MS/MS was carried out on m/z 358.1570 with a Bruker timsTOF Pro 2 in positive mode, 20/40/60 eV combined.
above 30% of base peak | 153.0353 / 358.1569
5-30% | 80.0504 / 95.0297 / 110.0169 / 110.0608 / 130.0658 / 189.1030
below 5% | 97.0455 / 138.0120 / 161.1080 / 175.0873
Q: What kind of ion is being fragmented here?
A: [M+H]+
Q: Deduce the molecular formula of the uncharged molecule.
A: C19H20FN3O3
Q: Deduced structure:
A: n1ccc(C2C(CNC(=O)c3cc(F)ccc3OC)CC(=O)N2C)cc1
